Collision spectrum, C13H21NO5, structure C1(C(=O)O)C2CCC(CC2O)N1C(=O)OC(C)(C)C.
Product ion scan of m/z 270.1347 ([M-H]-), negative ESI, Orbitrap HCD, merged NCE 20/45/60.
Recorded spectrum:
270.135,100
170.081,57
196.061,10
153.055,3
